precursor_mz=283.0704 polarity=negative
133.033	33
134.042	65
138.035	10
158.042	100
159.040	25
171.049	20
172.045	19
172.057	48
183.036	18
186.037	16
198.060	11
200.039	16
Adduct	[M-H]-
Neutral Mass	284.0773
Candidate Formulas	C9H17ClN2O6 (+0.6 ppm), C13H11F3N2O2 (+1.5 ppm), C8H9FN8O3 (-1.7 ppm), C13H14F2N2OS (-6.4 ppm), C10H12N4O6 (+7.0 ppm); 39 CHNOPSFCl formulas within 10 ppm
Formula	C13H11F3N2O2
Fragments	172.045 C10H5FN2-, 134.042 C8H5FN-, 133.033 C8H4FN-
Smiles	Fc1ccc2[nH]c(C(=O)N3CC(O)(C(F)F)C3)cc2c1
Instrument	Bruker timsTOF Pro 2
Collision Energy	40 eV
Ccs	154.9
